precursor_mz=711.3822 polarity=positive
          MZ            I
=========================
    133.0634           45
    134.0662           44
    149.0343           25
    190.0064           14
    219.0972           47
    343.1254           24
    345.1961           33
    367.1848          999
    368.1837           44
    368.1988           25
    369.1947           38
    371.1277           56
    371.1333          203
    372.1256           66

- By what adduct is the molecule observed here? [2M+Na]+
- Neutral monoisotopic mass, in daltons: 344.1961
- Formula: C17H24N6O2
- Detected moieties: amide, piperidine, pyrazole
- 2D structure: C1CC1c1c(C(=O)N2CCCC(c3nc(=O)[nH][nH]3)C2)cnn1CCC
- Instrument: Bruker timsTOF Pro 2
- Which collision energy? 40 eV
- Collision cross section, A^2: 258.6
